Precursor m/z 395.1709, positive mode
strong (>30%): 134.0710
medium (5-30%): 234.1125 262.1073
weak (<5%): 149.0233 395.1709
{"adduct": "[M+H]+", "formula": "C21H22N4O4", "smiles": "CCC(C)C(NC(=O)c1ccc2c(c1)OCO2)C(=O)Nc1nc2ccccc2[nH]1", "name": "N-(1H-1,3-BENZODIAZOL-2-YL)-2-[(2H-1,3-BENZODIOXOL-5-YL)FORMAMIDO]-3-METHYLPENTANAMIDE", "instrument": "Orbitrap ID-X", "collision_energy": "NCE 20"}
